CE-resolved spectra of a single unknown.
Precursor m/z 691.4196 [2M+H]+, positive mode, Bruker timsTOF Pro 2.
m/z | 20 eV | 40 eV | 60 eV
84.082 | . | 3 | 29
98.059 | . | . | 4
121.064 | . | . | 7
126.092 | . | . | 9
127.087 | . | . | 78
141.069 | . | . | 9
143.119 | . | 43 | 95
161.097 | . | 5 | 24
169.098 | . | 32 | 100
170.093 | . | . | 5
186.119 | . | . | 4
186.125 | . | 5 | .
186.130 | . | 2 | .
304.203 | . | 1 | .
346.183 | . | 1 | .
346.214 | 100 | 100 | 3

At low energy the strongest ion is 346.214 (C19H28N3O3+), but at high energy 169.098 (C8H13N2O2+) outgrows it.
- Formula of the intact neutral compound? C19H27N3O3
- Identify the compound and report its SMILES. COc1cccc(C2CC(NC(=O)N3CCC(NC(C)=O)CC3)C2)c1
- Compound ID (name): 4-acetamido-N-[(1r,3r)-3-(3-methoxyphenyl)cyclobutyl]piperidine-1-carboxamide
